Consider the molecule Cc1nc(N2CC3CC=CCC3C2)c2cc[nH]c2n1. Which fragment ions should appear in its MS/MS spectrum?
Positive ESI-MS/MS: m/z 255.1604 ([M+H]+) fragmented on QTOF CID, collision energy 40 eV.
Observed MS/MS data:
strong (>30%): 132.056 161.083 201.114 255.161
medium (5-30%): 79.054 149.083 184.088 199.099
weak (<5%): 77.039 91.054 107.061 133.076 134.072 160.088 173.084 174.103 175.100 186.091 253.145
Ion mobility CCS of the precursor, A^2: 159.8
